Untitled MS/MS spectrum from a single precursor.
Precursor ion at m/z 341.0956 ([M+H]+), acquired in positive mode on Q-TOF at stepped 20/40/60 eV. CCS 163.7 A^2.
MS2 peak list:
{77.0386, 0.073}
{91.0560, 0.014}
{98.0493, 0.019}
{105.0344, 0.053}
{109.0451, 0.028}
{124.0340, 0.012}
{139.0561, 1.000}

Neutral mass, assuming [M+H]+: 341.0956 - 1.0073 = 340.0883 Da.
Accurate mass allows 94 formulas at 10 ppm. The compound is C15H17FN2O4S (-2.9 ppm, 8 rings plus double bonds).
Identify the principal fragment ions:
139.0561 C8H8FO+, loss of C7H10N2O3S
77.0386 C6H5+, loss of C9H13FN2O4S; phenyl
Which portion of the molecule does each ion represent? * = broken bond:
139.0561 *Cc1ccc(OC)c(F)c1
This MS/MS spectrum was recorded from COc1ccc(CS(=O)C(C)C(=O)Nc2cc(C)no2)cc1F, which has the formula C15H17FN2O4S.
